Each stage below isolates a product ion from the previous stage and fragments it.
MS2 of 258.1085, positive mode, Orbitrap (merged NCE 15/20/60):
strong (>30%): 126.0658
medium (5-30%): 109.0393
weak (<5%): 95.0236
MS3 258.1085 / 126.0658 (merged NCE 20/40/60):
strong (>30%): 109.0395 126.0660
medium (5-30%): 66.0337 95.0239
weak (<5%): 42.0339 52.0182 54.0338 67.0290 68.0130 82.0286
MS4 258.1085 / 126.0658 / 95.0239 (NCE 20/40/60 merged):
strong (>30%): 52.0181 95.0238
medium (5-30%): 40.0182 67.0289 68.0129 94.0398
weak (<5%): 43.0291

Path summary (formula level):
C10H16N3O5+, minus C5H8O4 gives C5H8N3O+, minus CH5N gives C4H3N2O+
ADDUCT: [M+H]+
FORMULA: C10H15N3O5
SMILES: Cn1c(=N)ccn(C2OC(CO)C(O)C2O)c1=O
NAME: 3-Methylcytidine
REPORTED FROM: Geodia barretti
